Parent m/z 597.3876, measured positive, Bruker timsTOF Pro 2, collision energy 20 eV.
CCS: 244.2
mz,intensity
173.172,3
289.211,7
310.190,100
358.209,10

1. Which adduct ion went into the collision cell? [2M+Na]+
2. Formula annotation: C17H25N3O
